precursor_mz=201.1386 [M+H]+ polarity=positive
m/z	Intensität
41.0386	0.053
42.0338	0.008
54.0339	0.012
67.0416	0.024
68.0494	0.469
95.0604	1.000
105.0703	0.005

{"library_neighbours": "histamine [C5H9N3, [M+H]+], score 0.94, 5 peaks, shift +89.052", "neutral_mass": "200.1313", "formula": "C13H16N2", "groups": "benzene ring; imidazole", "smiles": "Cc1cccc(C(C)c2cnc[nH]2)c1C", "instrument": "Orbitrap ID-X", "collision_energy": "NCE 60%"}
